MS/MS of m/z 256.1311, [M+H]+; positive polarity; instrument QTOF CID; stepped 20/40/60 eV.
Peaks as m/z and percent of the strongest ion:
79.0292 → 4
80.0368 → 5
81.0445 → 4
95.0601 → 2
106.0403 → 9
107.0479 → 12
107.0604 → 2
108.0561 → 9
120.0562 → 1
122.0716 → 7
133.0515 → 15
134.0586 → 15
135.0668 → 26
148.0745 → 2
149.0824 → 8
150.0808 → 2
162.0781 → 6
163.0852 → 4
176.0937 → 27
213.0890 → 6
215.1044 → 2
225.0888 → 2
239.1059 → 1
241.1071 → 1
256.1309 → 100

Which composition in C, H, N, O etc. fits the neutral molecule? C12H13N7
Compound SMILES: CN(Cc1ncccn1)c1ncnc2c1ncn2C
